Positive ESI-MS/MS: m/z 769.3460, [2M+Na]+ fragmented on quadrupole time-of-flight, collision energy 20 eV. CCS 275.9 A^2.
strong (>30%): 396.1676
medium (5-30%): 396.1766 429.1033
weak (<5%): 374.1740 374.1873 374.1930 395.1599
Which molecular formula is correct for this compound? C23H23N3O2. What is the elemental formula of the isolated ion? C46H46N6NaO4+.
